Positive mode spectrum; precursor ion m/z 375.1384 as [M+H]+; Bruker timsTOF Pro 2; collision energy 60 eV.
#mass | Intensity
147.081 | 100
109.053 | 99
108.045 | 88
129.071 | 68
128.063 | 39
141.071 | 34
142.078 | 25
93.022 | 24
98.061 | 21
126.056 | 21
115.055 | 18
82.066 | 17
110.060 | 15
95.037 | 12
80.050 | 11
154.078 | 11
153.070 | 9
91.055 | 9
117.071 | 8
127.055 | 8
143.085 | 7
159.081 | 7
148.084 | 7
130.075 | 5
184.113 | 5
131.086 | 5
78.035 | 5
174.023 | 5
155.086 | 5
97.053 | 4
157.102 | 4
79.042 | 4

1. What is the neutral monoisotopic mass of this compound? 374.1300
2. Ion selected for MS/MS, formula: C19H23N2O4S+
3. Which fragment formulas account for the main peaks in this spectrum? 147.081 C10H11O+, 129.071 C10H9+, 128.063 C10H8+, 109.053 C6H7NO+, 108.045 C6H6NO+
4. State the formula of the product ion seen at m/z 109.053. C6H7NO+
5. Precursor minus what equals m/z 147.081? C9H12N2O3S
6. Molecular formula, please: C19H22N2O4S
7. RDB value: 10
8. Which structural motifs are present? methoxy; sulfonamide; benzene ring; pyridine; piperidine
9. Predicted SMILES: c1(S(=O)(=O)N2CCC3(CC2)OCCc2ccccc23)cncc(OC)c1
